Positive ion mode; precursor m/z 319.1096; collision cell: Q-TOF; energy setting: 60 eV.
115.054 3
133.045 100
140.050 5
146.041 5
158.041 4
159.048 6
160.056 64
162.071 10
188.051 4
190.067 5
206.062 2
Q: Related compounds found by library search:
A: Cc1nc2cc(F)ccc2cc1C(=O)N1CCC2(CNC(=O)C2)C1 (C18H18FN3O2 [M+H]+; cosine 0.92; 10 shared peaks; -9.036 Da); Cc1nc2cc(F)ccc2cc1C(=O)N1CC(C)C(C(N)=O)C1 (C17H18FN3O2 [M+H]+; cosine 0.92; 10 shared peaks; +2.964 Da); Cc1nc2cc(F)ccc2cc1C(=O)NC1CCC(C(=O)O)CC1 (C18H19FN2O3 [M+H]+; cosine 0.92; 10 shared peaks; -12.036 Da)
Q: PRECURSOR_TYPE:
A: [M+H]+
Q: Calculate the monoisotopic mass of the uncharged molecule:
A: 318.1016
Q: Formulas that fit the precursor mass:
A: C11H18F4N2O2S (-0.6 ppm), C16H15FN2O4 (+2.3 ppm), C13H20Cl2N4O (+2.9 ppm), C8H19FN4O6S (+4.4 ppm), C16H16ClFN4 (-7.6 ppm); 68 CHNOPSFCl formulas within 10 ppm
Q: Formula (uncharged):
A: C16H15FN2O4
Q: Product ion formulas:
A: 162.071 C10H9FN+, 160.056 C10H7FN+, 159.048 C10H6FN+
Q: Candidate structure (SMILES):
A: Cc1nc2cc(F)ccc2cc1C(=O)N1CCOCC1C(=O)O
